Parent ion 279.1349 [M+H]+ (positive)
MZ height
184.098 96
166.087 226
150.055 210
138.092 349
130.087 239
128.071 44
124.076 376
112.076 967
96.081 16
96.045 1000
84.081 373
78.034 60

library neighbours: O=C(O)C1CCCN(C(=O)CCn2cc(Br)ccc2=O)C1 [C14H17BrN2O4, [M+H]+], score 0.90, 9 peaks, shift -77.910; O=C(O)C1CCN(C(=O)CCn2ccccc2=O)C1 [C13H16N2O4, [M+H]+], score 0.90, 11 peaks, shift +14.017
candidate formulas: C14H18N2O4 (+3.5 ppm), C12H23FN2S2 (-3.8 ppm), C15H19FN2S (+8.4 ppm); 20 CHNOPSFCl formulas within 10 ppm
formula: C14H18N2O4
smiles: O=C(O)C1CCCN(C(=O)CCn2ccccc2=O)C1
name: 1-[3-(2-oxo-1,2-dihydropyridin-1-yl)propanoyl]piperidine-3-carboxylic acid
instrument: Bruker timsTOF Pro 2
collision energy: 40 eV
ccs: 158.9
